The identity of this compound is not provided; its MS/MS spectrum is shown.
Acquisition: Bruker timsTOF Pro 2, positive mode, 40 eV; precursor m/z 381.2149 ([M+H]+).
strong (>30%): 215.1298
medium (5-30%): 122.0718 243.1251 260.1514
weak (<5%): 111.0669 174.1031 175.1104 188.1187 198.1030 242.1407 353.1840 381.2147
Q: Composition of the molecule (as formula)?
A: C19H24N8O
Q: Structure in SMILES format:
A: N(C(=O)Cc1c(C)nn(-c2nc(C)cc(C)n2)c1C)C1(c2nnc[nH]2)CCC1
